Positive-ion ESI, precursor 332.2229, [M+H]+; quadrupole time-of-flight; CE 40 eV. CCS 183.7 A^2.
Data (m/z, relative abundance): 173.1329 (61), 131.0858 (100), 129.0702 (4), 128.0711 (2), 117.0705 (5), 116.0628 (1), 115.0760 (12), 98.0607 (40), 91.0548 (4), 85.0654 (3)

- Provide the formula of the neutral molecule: C20H29NO3
- Report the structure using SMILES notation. c12ccc(C(C)C)cc1C(NC(=O)C1(OC)CCOCC1)CCC2
